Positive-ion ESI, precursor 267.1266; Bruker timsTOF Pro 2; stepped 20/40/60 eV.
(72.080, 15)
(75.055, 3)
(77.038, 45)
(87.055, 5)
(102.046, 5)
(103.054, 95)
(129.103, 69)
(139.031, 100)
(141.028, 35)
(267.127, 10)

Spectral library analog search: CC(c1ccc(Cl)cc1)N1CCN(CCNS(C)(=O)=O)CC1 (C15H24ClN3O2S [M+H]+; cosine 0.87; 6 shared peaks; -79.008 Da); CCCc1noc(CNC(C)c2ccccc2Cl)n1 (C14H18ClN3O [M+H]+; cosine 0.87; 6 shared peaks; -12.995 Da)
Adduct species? [M+H]+
Give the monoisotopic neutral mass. 266.1186
Candidate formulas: C10H20FN2O3P (-0.9 ppm), C11H20ClFN2O2 (-1.5 ppm), C14H19ClN2O (+2.8 ppm), C9H16F6N2 (-9.2 ppm); 19 CHNOPSFCl formulas within 10 ppm
Molecular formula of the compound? C14H19ClN2O
If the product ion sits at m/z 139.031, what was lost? C6H12N2O
Enter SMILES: CC(c1ccc(Cl)cc1)N(C)C(=O)NCC1CC1
